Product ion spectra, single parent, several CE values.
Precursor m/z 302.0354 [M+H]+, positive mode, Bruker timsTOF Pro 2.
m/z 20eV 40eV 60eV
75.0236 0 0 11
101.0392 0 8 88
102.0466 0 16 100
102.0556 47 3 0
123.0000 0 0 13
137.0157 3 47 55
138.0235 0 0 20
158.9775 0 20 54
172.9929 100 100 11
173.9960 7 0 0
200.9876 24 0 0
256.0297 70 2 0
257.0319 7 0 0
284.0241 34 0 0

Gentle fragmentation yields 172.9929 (C8H7Cl2+) as the main ion, while stronger fragmentation makes 102.0466 (C8H6+) the main ion.
Question: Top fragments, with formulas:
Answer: 284.0241 C13H12Cl2NO2+; 256.0297 C12H12Cl2NO+; 200.9876 C9H7Cl2O+; 172.9929 C8H7Cl2+; 158.9775 C7H5Cl2+; 138.0235 C8H7Cl+; 137.0157 C8H6Cl+; 123.0000 C7H4Cl+
Question: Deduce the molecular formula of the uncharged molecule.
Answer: C13H13Cl2NO3
Question: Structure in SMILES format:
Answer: O=C(CCc1cccc(Cl)c1Cl)NC1(C(=O)O)CC1
